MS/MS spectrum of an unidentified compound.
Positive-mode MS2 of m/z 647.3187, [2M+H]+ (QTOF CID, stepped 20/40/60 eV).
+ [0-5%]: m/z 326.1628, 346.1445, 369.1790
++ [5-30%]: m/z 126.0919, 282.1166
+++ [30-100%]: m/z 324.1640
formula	C17H25NO3S
name	1-(3,3-dimethylpyrrolidin-1-yl)-2-[4-(propane-2-sulfonyl)phenyl]ethan-1-one
smiles	CC(C)S(=O)(=O)c1ccc(CC(=O)N2CCC(C)(C)C2)cc1
